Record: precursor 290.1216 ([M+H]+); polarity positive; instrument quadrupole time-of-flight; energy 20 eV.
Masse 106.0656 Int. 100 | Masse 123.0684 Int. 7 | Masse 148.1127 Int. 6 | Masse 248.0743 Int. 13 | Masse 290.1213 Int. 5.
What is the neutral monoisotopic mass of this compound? 289.1136
Formula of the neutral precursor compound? C16H19NO2S
What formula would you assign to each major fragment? 248.0743 C13H14NO2S+, 148.1127 C10H14N+, 106.0656 C7H8N+
Enter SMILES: c1(NC(C)C)cccc(CS(=O)(=O)c2ccccc2)c1
